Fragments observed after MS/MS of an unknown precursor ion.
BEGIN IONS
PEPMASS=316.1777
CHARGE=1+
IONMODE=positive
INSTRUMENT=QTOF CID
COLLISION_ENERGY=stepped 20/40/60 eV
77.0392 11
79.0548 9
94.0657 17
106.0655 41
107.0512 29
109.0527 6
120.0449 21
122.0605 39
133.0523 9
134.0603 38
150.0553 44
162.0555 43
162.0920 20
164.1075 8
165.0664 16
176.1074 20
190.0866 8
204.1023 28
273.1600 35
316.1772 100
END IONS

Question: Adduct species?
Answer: [M+H]+
Question: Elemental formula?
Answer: C16H21N5O2
Question: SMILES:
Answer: n1(CC(=O)N2CC(CC)Oc3ccccc32)nnnc1C(C)C
